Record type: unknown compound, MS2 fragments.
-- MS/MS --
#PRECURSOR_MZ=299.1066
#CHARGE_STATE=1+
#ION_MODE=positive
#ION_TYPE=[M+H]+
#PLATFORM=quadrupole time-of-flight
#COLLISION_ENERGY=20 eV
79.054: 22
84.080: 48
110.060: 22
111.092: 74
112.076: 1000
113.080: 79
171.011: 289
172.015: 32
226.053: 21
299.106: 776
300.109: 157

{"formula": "C13H18N2O4S", "groups": "lactam, methoxy, sulfonamide, benzene ring", "smiles": "COc1ccccc1S(=O)(=O)NC1CCN(C)C(=O)C1"}
